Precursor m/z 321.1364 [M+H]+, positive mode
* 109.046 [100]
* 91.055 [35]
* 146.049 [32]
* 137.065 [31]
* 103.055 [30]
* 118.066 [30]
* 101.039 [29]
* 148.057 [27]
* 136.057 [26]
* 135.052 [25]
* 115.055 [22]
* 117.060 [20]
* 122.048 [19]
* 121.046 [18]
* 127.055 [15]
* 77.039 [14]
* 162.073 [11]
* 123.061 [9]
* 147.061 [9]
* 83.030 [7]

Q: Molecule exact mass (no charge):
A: 320.1285
Q: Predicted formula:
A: C15H17FN4O3
Q: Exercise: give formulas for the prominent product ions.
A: 162.073 C10H9FN+; 148.057 C9H7FN+; 136.057 C8H7FN+; 127.055 C7H8FO+; 123.061 C8H8F+; 121.046 C8H6F+; 109.046 C7H6F+; 101.039 C8H5+
Q: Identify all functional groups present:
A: urea; benzene ring; morpholine; aryl fluoride
Q: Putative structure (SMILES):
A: Cc1nonc1CNC(=O)N1CCOC(c2ccccc2F)C1
Q: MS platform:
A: Bruker timsTOF Pro 2
Q: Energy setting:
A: 60 eV
Q: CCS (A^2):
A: 173.8
